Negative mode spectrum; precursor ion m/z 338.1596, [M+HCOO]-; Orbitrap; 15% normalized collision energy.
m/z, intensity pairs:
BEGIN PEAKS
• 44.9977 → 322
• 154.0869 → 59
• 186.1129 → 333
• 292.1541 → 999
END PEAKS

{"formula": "C16H23NO4", "groups": "ester, amide, phenol, methoxy, benzene ring", "smiles": "CCCCCC(=O)NC(Cc1ccc(O)cc1)C(=O)OC", "name": "Defensamide"}
